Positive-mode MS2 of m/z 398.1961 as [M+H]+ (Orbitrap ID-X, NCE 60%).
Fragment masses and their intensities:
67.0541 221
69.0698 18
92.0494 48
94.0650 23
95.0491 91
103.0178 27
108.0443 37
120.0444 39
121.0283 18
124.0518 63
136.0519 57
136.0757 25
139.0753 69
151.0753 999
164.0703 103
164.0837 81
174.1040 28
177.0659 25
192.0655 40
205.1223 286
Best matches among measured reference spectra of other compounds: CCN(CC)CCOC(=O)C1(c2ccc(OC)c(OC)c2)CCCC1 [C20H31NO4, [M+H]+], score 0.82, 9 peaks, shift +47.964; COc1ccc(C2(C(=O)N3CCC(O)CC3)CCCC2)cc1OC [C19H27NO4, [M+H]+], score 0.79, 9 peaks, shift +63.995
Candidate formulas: C23H27NO5 (-0.3 ppm), C16H24FN7O4 (+3.6 ppm), C12H29ClN9O2P (+4.5 ppm); 35 CHNOPSFCl formulas within 5 ppm
Which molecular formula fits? C23H27NO5
Can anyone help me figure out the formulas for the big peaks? 205.1223 C13H17O2+; 151.0753 C9H11O2+; 67.0541 C5H7+
Please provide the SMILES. CCOC(=O)c1ccc(NC(=O)C2(c3ccc(OC)c(OC)c3)CCCC2)cc1
State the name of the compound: ethyl 4-({[1-(3,4-dimethoxyphenyl)cyclopentyl]carbonyl}amino)benzoate
